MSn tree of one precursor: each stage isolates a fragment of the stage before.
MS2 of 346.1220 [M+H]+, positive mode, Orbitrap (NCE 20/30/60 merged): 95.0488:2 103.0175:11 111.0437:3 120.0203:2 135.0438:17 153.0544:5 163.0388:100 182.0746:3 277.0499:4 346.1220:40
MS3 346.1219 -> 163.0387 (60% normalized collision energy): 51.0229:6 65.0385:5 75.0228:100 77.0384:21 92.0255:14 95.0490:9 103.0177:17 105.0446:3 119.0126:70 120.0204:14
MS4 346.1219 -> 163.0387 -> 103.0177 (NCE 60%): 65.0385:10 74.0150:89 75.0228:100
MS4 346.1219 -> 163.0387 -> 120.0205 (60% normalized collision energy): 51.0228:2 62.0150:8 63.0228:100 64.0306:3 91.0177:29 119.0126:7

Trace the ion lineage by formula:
C17H20N3O3S+ -(C8H13N3S)-> C9H7O3+ -(C2H4O2)-> C7H3O+
C17H20N3O3S+ -(C8H13N3S)-> C9H7O3+ -(C2H3O)-> C7H4O2+
State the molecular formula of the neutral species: C17H19N3O3S
Tentative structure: COC(=O)c1ccc(C(=O)N2CCC(c3nnc(C)s3)CC2)cc1
